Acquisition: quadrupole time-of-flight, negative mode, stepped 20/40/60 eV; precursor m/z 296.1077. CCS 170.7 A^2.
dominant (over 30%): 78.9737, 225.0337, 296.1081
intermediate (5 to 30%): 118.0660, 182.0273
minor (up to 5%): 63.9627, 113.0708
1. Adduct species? [M-H]-
2. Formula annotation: C13H19N3O3S
3. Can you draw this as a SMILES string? NS(=O)(=O)Cc1ccc(CNC(=O)N2CCCC2)cc1
